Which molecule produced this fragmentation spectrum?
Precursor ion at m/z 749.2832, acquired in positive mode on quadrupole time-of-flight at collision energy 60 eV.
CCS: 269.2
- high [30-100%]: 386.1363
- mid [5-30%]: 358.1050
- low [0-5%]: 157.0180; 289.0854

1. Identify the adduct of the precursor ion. [2M+Na]+
2. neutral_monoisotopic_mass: 363.1462
3. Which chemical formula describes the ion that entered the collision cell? C34H44Cl2N10NaO4+
4. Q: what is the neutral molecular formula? C17H22ClN5O2
5. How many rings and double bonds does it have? 9
6. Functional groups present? amide; piperidine; pyrazole; aryl chloride
7. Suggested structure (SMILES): Cc1c(Cl)c(C(=O)N2CCCCC2c2nnc(C3CCC3)o2)nn1C
